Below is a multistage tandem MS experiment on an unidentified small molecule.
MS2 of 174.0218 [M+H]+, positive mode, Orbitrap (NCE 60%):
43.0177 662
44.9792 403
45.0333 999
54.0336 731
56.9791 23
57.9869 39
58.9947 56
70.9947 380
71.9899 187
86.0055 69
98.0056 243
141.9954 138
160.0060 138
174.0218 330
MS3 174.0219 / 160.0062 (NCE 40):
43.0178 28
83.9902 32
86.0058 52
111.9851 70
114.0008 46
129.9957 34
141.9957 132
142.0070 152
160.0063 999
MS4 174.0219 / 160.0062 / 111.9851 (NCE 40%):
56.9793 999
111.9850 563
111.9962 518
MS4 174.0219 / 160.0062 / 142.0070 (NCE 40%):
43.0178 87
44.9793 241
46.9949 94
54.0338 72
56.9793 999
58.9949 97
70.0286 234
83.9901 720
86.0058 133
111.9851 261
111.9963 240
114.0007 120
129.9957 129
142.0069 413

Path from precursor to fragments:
C6H8NO3S+, minus CH2 gives C5H6NO3S+, minus CH4O2 gives C4H2NOS+
- Top-ranked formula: C6H7NO3S
- Annotation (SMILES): COCc1nc(C(=O)O)cs1
